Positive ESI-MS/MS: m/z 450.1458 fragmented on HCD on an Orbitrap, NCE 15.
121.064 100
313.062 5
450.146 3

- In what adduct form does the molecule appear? [M+H]+
- What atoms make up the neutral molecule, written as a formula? C22H22F3N3O2S
- Fragment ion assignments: 313.062 C14H12F3N2OS+, 121.064 C8H9O+
- Any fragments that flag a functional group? 121.064 = methoxybenzyl
- Structure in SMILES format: COc1ccc(CNC(=O)CSc2nc3c(c(C(F)(F)F)c2C#N)CCCCC3)cc1
